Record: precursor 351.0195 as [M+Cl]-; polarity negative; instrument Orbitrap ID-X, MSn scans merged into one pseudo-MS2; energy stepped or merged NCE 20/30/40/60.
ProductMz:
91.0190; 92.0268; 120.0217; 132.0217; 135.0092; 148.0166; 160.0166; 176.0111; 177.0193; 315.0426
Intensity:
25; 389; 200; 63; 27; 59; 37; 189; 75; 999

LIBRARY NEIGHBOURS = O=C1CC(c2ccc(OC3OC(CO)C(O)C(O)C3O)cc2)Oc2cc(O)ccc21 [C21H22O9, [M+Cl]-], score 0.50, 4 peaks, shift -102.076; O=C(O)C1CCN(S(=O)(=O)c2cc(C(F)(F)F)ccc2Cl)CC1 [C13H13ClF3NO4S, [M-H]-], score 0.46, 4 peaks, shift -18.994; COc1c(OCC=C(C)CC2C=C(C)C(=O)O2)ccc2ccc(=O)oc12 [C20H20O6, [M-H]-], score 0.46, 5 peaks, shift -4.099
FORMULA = C17H13ClO4
FRAGMENTS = 315.0426 C17H12ClO4-, 177.0193 C9H5O4-, 176.0111 C9H4O4-, 160.0166 C9H4O3-, 148.0166 C8H4O3-, 132.0217 C8H4O2-
NEUTRAL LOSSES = ClH (hydrogen chloride) to 315.0426
SMILES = Cc1cc(Oc2coc3cc(O)ccc3c2=O)cc(C)c1Cl
